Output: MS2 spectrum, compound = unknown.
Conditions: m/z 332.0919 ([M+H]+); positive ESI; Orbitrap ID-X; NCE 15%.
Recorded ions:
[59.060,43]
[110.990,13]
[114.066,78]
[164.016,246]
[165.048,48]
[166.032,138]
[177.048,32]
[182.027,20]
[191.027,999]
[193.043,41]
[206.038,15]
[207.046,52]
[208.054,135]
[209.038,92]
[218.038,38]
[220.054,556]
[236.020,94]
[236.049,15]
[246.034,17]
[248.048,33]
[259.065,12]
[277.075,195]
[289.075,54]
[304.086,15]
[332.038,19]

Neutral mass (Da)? 331.0851. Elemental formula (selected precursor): C13H14N7O2S+. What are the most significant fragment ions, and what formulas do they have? 220.054 C10H10N3OS+; 166.032 C8H8NOS+; 164.016 C8H6NOS+. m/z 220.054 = C10H10N3OS+. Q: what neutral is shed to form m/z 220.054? C3H4N4O. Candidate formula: C13H13N7O2S. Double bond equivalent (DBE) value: 11. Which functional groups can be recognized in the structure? amide, thiophene. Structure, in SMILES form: Cc1noc(CNC(=O)c2c(-n3cnnn3)sc3c2CCC3)n1.
